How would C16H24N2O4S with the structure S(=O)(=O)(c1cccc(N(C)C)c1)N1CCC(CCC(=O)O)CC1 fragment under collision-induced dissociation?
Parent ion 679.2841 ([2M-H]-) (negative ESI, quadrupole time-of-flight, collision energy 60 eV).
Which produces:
    339.1379|100
    199.0542|69
    295.1481|26
    184.0450|5
Ion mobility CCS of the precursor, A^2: 239.8
